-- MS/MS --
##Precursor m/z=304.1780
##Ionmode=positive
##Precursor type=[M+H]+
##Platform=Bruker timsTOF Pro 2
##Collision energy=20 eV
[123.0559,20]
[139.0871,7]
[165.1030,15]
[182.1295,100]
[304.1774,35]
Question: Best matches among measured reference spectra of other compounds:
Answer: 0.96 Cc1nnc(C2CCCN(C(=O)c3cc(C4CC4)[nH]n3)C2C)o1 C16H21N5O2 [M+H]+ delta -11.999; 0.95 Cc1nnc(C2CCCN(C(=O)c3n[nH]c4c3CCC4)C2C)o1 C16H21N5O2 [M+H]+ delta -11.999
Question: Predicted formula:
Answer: C15H21N5O2
Question: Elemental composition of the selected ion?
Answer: C15H22N5O2+
Question: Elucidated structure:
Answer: Cc1nnc(C2CCCN(C(=O)c3n[nH]c(C)c3C)C2C)o1
